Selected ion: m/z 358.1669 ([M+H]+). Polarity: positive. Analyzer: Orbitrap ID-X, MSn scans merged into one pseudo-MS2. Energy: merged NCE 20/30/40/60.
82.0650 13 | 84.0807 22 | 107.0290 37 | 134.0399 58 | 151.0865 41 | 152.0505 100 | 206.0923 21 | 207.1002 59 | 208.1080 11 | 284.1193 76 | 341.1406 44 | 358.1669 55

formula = C18H20FN5O2
class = Benzene and substituted derivatives / Benzonitriles
smiles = Cn1c(=O)cc(N2CCCC(N)C2)n(Cc2cc(F)ccc2C#N)c1=O
name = Trelagliptin
